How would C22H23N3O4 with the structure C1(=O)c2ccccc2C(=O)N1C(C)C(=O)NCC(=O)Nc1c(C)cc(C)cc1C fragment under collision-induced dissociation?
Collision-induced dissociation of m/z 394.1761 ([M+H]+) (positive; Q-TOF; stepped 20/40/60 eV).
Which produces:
259.0721 (13, C13H11N2O4+), 231.0772 (4, C12H11N2O3+), 202.0507 (20, C11H8NO3+), 174.0559 (100, C10H8NO2+), 147.0448 (17), 136.1127 (33, C9H14N+), 130.0297 (9, C8H4NO+), 129.0342 (4, C9H5O+), 121.0891 (3, C8H11N+), 119.0862 (3, C9H11+)
CCS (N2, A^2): 195.0
